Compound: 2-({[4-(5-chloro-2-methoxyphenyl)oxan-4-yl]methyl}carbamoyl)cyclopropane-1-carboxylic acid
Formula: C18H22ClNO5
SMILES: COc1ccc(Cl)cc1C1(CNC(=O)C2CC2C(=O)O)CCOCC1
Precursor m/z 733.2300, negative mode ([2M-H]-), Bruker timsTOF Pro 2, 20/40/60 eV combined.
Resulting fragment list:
strong (>30%): 366.111
medium (5-30%): 222.069
weak (<5%): 222.077 225.070
CCS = 257.3
